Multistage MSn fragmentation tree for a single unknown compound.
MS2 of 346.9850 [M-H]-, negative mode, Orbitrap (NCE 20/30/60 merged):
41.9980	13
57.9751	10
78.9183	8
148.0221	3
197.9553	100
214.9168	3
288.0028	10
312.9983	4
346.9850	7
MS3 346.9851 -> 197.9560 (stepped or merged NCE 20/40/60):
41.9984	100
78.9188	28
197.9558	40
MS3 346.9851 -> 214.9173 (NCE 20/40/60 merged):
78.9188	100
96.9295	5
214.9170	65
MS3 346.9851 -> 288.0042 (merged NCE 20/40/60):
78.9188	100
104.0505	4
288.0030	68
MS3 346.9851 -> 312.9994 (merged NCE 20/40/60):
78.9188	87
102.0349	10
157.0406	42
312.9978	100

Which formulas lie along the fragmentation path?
C15H12BrN2OS- -(C8H7NS)-> C7H5BrNO-
C15H12BrN2OS- -(CHNS)-> C14H11BrNO-
C15H12BrN2OS- -(H2S)-> C15H10BrN2O-
formula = C15H13BrN2OS
smiles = C(=S)(NCc1ccccc1)NC(=O)c1ccc(Br)cc1
